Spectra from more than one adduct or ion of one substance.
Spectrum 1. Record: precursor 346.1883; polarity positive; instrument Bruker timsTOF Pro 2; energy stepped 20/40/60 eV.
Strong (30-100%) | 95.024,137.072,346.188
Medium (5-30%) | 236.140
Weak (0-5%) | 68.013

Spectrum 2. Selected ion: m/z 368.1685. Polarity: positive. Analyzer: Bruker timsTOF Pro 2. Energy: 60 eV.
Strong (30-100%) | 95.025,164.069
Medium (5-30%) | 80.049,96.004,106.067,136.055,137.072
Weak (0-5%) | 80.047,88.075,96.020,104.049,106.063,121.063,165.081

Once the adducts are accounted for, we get 345.1810 from 346.1883 as [M+H]+; 345.1793 from 368.1685 as [M+Na]+.
Formula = C17H23N5O3
Fragments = from the [M+H]+ precursor, 236.140 C12H18N3O2+, 137.072 C7H9N2O+, 95.024 C4H3N2O+
Smiles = CC1OCCN(C(=O)c2cn(C(C)C)cn2)C1c1nc(C2CC2)no1
